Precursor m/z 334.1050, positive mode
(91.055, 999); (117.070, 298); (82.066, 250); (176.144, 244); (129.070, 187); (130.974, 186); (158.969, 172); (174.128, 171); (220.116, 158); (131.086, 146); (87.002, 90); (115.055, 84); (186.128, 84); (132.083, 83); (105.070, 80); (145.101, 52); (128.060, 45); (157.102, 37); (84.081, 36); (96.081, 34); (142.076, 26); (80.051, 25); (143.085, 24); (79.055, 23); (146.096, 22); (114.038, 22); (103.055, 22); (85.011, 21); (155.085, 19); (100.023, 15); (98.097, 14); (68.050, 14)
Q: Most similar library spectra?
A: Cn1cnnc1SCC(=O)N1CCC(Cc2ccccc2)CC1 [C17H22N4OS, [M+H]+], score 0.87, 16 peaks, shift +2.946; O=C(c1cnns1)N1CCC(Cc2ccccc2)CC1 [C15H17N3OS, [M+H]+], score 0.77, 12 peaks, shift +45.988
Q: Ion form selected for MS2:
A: [M+H]+
Q: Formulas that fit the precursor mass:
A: C16H19N3OS2 (+2.3 ppm), C15H15F4NO3 (-3.3 ppm), C16H13F6N (+7.5 ppm); 70 CHNOPSFCl formulas within 10 ppm
Q: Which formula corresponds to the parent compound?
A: C16H19N3OS2
Q: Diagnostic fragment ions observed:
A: 91.055 = benzyl/tropylium
Q: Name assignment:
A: 1-(4-benzylpiperidin-1-yl)-2-(1,3,4-thiadiazol-2-ylsulfanyl)ethan-1-one
Q: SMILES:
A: c1(CC2CCN(C(=O)CSc3nncs3)CC2)ccccc1
Q: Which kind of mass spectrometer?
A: Bruker timsTOF Pro 2
Q: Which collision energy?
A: 60 eV
Q: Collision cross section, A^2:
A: 182.7
